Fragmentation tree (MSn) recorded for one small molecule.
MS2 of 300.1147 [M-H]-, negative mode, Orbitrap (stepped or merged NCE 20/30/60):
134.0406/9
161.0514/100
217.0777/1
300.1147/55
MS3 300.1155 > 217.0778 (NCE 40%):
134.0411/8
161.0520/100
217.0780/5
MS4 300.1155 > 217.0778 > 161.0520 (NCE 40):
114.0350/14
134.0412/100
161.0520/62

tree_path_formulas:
C16H15FN3O2- -(C4H5NO)-> C12H10FN2O- -(C3H4O)-> C9H6FN2-
formula: C16H16FN3O2
smiles: CC(C(=O)Nc1cnc2c(F)cccc2c1)C1CCC(=O)N1
